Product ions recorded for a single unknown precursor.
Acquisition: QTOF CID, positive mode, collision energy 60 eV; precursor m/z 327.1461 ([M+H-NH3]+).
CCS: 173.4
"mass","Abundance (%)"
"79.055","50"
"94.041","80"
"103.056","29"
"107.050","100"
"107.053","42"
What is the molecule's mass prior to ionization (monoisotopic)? 343.1644. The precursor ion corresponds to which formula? C17H19N4O3+. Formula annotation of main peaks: 107.050 C7H7O+; 94.041 C4H4N3+; 79.055 C6H7+. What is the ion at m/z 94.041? C4H4N3+. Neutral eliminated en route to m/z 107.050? C10H12N4O2. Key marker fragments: 107.050 = hydroxybenzyl. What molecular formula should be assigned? C17H21N5O3. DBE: 10. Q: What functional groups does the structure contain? amide, benzene ring. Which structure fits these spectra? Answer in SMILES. c1cnc(C(=O)NCC(Cc2ccc(OCC)cc2)C(N)=O)c(N)n1.
